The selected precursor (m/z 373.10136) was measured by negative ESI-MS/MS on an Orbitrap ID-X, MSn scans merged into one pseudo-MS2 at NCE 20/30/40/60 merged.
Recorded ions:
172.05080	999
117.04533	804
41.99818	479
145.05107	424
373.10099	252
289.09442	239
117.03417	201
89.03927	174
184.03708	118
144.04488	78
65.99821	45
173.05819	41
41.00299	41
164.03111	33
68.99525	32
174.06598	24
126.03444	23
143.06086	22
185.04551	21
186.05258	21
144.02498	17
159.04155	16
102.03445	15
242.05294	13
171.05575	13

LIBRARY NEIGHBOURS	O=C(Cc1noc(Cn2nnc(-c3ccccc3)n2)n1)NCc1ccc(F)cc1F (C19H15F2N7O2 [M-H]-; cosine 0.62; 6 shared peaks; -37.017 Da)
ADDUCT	[M-H]-
NEUTRAL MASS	374.1103
CANDIDATE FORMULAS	C12H22ClF2N4O3P (+0.1 ppm), C12H21F6O4P (+1.3 ppm), C11H18ClF3N6O3 (+1.4 ppm), C17H21F3N2S2 (-3.2 ppm), C17H13F3N6O (-4.4 ppm); 68 CHNOPSFCl formulas within 5 ppm
FORMULA	C17H13F3N6O
FRAGMENTS	172.05080 C9H6N3O-, 145.05107 C7H5N4-, 117.04533 C7H5N2-, 89.03927 C7H5-, 41.99818 CNO-
SMILES	c1cccc(C(F)(F)F)c1C=NNC(=O)Cn1nnc(-c2ccccc2)n1
